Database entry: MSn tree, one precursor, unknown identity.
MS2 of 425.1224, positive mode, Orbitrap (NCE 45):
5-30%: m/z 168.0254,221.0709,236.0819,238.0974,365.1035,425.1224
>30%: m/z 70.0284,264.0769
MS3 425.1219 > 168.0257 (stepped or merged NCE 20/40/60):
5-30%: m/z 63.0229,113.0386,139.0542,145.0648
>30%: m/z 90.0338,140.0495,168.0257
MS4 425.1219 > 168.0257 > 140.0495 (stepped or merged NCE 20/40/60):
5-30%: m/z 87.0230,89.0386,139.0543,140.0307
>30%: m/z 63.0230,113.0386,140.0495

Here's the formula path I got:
C22H16F3N4O2+ -(C14H12FN3O)-> C8H4F2NO+
1. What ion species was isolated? [M+H]+
2. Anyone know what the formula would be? C22H15F3N4O2
3. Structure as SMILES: Nc1nccc(Oc2ccc3c(C(=O)Nc4cccc(C(F)(F)F)c4)cccc3c2)n1
